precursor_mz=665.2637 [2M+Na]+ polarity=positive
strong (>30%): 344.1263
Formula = C20H19NO3
Fragments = 344.1263 C20H19NNaO3+
Instrument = Bruker timsTOF Pro 2
Collision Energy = 40 eV
Ccs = 247.2
